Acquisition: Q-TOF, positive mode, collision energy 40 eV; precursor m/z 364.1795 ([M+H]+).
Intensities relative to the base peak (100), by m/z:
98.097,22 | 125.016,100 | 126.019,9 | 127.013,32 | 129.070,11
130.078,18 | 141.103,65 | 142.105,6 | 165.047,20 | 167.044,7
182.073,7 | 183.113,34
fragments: 183.113 C9H15N2O2+, 182.073 C10H13ClN+, 165.047 C10H10Cl+, 141.103 C7H13N2O+, 130.078 C10H10+, 129.070 C10H9+, 125.016 C7H6Cl+, 98.097 C6H12N+
formula: C19H26ClN3O2
rdbe: 8
smiles: CC(=O)N1CCC(CNC(=O)N2CC(Cc3ccccc3Cl)C2)CC1
